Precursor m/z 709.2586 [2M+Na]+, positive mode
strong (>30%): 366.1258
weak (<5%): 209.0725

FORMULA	C18H21N3O2S
PRECURSOR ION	C36H42N6NaO4S2+
GROUPS	amide; thioether; benzene ring; indole
SMILES	[nH]1c(C(=O)N2CSCC2C(=O)NCC2CC2)cc2ccc(C)cc12
INSTRUMENT	Bruker timsTOF Pro 2
COLLISION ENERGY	40 eV
CCS	252.5
